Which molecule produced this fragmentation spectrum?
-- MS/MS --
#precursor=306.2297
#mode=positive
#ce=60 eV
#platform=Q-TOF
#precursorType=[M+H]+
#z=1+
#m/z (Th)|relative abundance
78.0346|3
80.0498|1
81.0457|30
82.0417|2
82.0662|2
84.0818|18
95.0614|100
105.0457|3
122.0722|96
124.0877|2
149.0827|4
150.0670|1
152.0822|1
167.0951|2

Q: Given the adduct [M+H]+, what is the neutral mass? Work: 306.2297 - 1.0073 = 305.2224 Da.
A 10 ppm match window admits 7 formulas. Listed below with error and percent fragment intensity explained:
C13H28FN5O2 -0.9 ppm, 98%
C14H32N3O2P -2.6 ppm, 97%
C16H27N5O +2.8 ppm, 99%
Fragment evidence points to C16H27N5O; deviation +2.8 ppm, 6 rings plus double bonds.
Taking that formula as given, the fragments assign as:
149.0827 C7H9N4+, loss of C9H19NO
122.0722 C6H8N3+, loss of C10H20N2O
105.0457 C6H5N2+, loss of C10H23N3O
95.0614 C5H7N2+, loss of C11H21N3O
84.0818 C5H10N+, loss of C11H18N4O; tetrahydropyridinium (piperidine type)
78.0346 C5H4N+, loss of C11H24N4O
The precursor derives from N-(1-tert-butylpiperidin-4-yl)-6-methyl-2-(methylamino)pyrimidine-4-carboxamide (C16H27N5O), SMILES CNc1nc(C)cc(C(=O)NC2CCN(C(C)(C)C)CC2)n1.
